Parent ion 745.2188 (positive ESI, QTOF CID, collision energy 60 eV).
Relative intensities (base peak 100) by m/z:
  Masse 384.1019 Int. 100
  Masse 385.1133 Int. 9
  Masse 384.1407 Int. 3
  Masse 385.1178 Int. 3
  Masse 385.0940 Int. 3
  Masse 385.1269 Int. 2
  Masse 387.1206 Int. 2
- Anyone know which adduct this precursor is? [2M+Na]+
- Mass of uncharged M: 361.1150
- What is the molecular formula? C17H14F3N5O
